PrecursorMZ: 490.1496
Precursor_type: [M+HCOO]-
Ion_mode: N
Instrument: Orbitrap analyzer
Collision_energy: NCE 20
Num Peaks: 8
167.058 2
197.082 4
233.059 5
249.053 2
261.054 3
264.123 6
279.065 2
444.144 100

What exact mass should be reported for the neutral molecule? 445.1517. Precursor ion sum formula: C22H25ClN5O6-. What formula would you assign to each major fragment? 444.144 C21H23ClN5O4-. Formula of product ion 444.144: C21H23ClN5O4-. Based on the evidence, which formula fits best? C21H24ClN5O4. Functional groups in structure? amide; methoxy; benzene ring; pyridine; piperidine; aryl chloride. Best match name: 1-{6-CHLORO-[1,2,4]TRIAZOLO[4,3-A]PYRIDIN-3-YL}-N-(3,4,5-TRIMETHOXYPHENYL)PIPERIDINE-3-CARBOXAMIDE. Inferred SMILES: COc1cc(NC(=O)C2CCCN(c3nnc4ccc(Cl)cn34)C2)cc(OC)c1OC.
